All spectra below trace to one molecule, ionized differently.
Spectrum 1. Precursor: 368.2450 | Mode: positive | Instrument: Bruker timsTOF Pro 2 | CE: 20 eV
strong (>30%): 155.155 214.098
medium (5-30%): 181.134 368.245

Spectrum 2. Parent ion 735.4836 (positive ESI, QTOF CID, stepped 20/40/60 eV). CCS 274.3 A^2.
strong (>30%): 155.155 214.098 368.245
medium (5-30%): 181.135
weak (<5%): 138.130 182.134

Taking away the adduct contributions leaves 367.2377 from 368.2450 as [M+H]+; 367.2382 from 735.4836 as [2M+H]+.
1. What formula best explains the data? C21H29N5O
2. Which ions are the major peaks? from the [2M+H]+ precursor, 368.245 C21H30N5O+, 214.098 C12H12N3O+, 181.135 C10H17N2O+, 155.155 C9H19N2+
3. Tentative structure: Cc1cc(C)ccc1-n1cc(NC(=O)N2CCC(C3CCNC3)CC2)cn1
